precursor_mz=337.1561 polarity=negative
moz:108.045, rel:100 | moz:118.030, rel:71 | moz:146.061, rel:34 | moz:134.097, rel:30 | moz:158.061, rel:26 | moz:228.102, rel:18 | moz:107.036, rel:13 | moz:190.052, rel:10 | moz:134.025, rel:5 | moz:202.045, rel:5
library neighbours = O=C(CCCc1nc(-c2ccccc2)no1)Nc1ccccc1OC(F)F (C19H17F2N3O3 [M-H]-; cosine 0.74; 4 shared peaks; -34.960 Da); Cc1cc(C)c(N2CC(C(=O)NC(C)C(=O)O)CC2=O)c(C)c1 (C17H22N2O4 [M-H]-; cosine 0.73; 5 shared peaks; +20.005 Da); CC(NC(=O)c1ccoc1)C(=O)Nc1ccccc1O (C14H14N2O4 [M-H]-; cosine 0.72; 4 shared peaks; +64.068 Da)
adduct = [M-H]-
neutral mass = 338.1630
formula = C20H22N2O3
smiles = CC(C)c1cccc(N2CC(C(=O)Nc3ccccc3O)CC2=O)c1
instrument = Bruker timsTOF Pro 2
collision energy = 40 eV
ccs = 198.2
